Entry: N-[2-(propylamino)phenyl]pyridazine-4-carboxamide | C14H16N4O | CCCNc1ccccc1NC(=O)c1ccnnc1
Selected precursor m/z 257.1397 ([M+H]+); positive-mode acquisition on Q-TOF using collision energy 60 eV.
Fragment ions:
big peaks [over 30%] at m/z 77.0393 [C6H5+], 94.0657 [C6H8N+], 108.0689 [C6H8N2+], 121.0767 [C7H9N2+].
mid-size peaks [5 to 30%] at m/z 80.0499, 81.0574, 92.0503 [C6H6N+], 93.0580 [C6H7N+], 102.0346 [C7H4N+], 107.0612 [C6H7N2+], 116.0509 [C8H6N+], 119.0612 [C7H7N2+], 131.0611 [C8H7N2+], 135.0557 [C7H7N2O+], 143.0610 [C9H7N2+], 145.0766 [C9H9N2+], 156.0561, 157.0640, 170.0721 [C10H8N3+].
small peaks [up to 5%] at m/z 81.0457 [C4H5N2+].
